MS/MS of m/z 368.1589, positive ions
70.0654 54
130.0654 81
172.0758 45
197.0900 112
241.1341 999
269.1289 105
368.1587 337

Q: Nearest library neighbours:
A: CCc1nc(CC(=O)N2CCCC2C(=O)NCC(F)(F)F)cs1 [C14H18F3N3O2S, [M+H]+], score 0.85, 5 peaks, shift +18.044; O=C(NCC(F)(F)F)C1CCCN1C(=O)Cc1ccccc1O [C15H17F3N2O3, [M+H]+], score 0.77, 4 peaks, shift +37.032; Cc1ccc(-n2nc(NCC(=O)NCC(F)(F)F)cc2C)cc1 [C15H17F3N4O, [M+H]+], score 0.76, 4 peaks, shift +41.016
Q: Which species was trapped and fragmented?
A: [M+H]+
Q: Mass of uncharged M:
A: 367.1508
Q: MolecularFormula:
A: C18H20F3N3O2
Q: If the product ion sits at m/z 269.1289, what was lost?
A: C2H4F3N
Q: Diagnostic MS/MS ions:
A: 70.0654 = pyrrolinium (proline/pyrrolidine immonium)
Q: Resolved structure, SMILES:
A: O=C(NCC(F)(F)F)C1CCCN1C(=O)CCn1ccc2ccccc21
Q: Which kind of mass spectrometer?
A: Bruker timsTOF Pro 2
Q: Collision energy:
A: 20 eV
Q: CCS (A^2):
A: 176.5
